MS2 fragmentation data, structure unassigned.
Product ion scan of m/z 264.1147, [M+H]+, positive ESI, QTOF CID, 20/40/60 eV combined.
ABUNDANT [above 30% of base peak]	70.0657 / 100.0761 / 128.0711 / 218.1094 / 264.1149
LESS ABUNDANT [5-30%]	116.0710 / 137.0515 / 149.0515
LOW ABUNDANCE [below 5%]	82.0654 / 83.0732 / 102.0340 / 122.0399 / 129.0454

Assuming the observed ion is [M+H]+, M is 264.1147 - 1.0073 = 263.1074 Da.
Q: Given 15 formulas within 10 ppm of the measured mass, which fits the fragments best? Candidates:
C14H18NO2P -0.3 ppm, 75%
C13H14FN3O2 +1.6 ppm, 99%
C10H15F2N3O3 -2.8 ppm, 74%
C11H19FNO3P -4.7 ppm, 74%
C8H17N5O3S +8.4 ppm, 74%
Of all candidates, C13H14FN3O2 explains the product ions best (+1.6 ppm, RDBE 8).
Identify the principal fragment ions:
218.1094 C12H13FN3+, loss of formic acid (or H2O + CO) (CH2O2)
149.0515 C8H6FN2+, loss of C5H9NO2
137.0515 C7H6FN2+, loss of C6H9NO2
128.0711 C6H10NO2+, loss of C7H5FN2
116.0710 C5H10NO2+, loss of C8H5FN2
100.0761 C5H10NO+, loss of C8H5FN2O
70.0657 C4H8N+, loss of C9H7FN2O2; pyrrolinium (proline/pyrrolidine immonium)
Q: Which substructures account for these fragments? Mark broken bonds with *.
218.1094 *C1CCCN1Cc1nc2c(F)cccc2[nH]1
149.0515 *Cc1nc2c(F)cccc2[nH]1
137.0515 *c1nc2c(F)cccc2[nH]1
128.0711 *CN1CCCC1C(=O)O
The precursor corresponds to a C13H14FN3O2 species with structure O=C(O)C1CCCN1Cc1nc2c(F)cccc2[nH]1.
